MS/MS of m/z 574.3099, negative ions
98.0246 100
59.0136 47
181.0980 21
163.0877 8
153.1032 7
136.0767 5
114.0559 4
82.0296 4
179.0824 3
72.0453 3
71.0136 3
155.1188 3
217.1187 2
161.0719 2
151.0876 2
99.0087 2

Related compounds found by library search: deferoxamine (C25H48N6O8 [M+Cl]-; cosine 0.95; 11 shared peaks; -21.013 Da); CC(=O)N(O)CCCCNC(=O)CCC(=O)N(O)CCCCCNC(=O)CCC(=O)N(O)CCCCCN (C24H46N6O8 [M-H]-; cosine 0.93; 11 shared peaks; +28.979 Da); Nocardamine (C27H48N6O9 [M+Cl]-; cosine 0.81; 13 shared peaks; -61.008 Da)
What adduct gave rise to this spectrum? [M-H]-
What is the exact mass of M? 575.3166
From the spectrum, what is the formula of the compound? C25H45N5O10
Which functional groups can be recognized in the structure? carboxylic acid, amide
Identify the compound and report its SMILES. CC(=O)N(O)CCCCCNC(=O)CCC(=O)N(O)CCCCCNC(=O)CCC(=O)N(O)CCCCC(=O)O
Compound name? MFO-1
Instrument: Orbitrap ID-X
Collision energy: 60% (normalized)
